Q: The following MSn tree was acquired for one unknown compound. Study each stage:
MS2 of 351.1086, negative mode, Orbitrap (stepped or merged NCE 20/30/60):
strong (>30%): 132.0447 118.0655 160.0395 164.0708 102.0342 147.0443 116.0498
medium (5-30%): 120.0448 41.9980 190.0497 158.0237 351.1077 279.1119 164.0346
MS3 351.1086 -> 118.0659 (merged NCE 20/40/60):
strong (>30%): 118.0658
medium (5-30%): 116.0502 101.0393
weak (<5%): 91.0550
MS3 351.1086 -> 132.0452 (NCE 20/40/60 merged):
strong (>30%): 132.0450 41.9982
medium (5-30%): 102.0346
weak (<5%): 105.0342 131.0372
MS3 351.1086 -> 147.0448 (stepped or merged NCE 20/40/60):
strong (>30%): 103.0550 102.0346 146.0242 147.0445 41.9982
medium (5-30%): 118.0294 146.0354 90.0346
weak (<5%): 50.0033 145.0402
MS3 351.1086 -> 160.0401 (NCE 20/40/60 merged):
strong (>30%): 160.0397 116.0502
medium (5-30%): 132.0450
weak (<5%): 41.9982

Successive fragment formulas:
C18H15N4O4- -(C10H7N3O4)-> C8H8N-
C18H15N4O4- -(C9H8N4O2)-> C9H7O2-
Ion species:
[M-H]-
Elemental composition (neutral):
C18H16N4O4
Translate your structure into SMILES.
c1cccc2c(=O)n(CC(=O)NC(Cc3ccccc3)C(=O)O)nnc12
